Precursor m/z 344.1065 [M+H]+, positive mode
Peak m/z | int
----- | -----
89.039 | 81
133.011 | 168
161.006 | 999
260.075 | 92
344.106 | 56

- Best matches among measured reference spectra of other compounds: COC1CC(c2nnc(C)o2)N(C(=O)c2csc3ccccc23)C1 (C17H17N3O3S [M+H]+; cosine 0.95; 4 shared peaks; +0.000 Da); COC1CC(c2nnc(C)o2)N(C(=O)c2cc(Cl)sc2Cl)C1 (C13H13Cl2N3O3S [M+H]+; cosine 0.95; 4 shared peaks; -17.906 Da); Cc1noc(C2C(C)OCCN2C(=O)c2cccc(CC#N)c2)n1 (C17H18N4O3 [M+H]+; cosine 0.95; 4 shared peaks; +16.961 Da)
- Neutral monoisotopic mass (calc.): 343.0991
- Neutral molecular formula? C17H17N3O3S
- Give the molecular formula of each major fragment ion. 260.075 C14H14NO2S+, 161.006 C9H5OS+, 133.011 C8H5S+
- Structural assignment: COC1CC(c2nnc(C)o2)N(C(=O)c2cc3ccccc3s2)C1
- Instrument: Bruker timsTOF Pro 2
- Collision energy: 20/40/60 eV combined
- Collision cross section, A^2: 181.0
